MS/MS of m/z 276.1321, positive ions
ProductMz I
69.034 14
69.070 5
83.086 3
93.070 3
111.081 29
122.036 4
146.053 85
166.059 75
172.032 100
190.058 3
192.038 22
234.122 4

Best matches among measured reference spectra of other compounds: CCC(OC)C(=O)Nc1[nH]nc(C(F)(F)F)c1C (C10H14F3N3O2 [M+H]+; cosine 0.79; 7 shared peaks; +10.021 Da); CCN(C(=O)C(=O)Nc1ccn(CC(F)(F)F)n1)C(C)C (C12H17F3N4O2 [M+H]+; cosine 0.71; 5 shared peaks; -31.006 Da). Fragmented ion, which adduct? [M+H]+. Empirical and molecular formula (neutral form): C12H16F3N3O. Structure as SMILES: C(F)(F)(F)c1n[nH]c(NC(=O)CC(C)C2CC2)c1C. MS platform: Bruker timsTOF Pro 2. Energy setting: 40 eV. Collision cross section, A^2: 159.5.
